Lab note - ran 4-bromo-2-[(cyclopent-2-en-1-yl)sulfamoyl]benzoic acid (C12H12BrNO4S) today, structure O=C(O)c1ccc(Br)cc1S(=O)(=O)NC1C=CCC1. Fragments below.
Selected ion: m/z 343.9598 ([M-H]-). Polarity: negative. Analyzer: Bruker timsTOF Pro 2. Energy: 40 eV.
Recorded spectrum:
* 78.919 100 <Br->
* 144.013 2 <C5H6NO2S->
* 218.913 9 <C6H4BrO2S->
* 233.922 30 <C6H5BrNO2S->
* 299.971 10 <C11H11BrNO2S->
Collision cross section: 249.4
